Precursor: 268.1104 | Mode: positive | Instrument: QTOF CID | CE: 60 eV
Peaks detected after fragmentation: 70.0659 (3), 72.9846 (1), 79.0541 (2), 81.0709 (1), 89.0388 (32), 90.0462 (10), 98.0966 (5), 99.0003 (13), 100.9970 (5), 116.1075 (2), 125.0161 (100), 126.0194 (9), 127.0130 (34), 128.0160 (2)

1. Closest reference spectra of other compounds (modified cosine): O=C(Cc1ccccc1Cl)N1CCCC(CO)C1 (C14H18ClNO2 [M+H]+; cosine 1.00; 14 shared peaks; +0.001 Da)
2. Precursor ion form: [M+H]+
3. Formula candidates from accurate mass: C14H18ClNO2 (+1.9 ppm), C7H12F3N7O (-9.1 ppm), C9H15F6NO (-10.0 ppm); 20 CHNOPSFCl formulas within 10 ppm
4. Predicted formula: C14H18ClNO2
5. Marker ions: 125.0161 = chlorobenzyl
6. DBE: 6
7. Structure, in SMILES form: O=C(Cc1ccc(Cl)cc1)N1CCCC(CO)C1
